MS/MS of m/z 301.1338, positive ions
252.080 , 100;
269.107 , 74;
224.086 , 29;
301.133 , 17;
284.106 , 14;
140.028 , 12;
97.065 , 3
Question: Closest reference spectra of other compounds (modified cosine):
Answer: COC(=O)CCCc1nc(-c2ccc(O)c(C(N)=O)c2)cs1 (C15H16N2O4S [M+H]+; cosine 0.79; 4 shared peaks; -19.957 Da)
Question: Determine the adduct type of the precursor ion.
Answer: [M+H]+
Question: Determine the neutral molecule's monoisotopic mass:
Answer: 300.1256
Question: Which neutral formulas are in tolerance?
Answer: C12H20N4O3S (+3.0 ppm), C9H19ClF2N6O (-3.9 ppm), C12H20F4N2S (-6.0 ppm), C13H21N2O4P (+8.8 ppm); 37 CHNOPSFCl formulas within 10 ppm
Question: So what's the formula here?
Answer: C12H20N4O3S
Question: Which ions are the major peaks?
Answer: 269.107 C11H17N4O2S+; 252.080 C11H14N3O2S+; 224.086 C10H14N3OS+
Question: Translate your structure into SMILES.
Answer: COC(C)c1nsc(NCC2(C(N)=O)CCOCC2)n1
Question: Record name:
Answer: 4-({[3-(1-methoxyethyl)-1,2,4-thiadiazol-5-yl]amino}methyl)oxane-4-carboxamide
Question: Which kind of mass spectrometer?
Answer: Bruker timsTOF Pro 2
Question: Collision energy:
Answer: 20 eV
Question: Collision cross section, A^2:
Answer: 169.7
